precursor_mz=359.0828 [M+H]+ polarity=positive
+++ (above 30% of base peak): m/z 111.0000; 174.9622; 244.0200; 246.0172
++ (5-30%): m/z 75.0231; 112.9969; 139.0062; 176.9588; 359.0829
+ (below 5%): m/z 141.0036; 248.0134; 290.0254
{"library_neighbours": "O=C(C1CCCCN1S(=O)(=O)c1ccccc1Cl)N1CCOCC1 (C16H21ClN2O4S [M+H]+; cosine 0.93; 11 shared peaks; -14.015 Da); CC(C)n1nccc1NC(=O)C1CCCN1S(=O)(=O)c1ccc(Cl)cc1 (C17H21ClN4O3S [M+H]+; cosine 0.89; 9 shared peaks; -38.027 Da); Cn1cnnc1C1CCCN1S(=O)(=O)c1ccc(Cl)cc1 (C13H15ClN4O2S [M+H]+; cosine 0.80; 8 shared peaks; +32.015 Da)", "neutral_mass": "358.0754", "candidate_formulas": "C15H19ClN2O4S (+0.3 ppm), C21H14ClF3 (+5.3 ppm), C12H16FN6O2PS (-6.1 ppm); 137 CHNOPSFCl formulas within 10 ppm", "formula": "C15H19ClN2O4S", "smiles": "O=C(C1CCCN1S(=O)(=O)c1ccc(Cl)cc1)N1CCOCC1", "instrument": "Bruker timsTOF Pro 2", "collision_energy": "stepped 20/40/60 eV", "ccs": "177.5"}
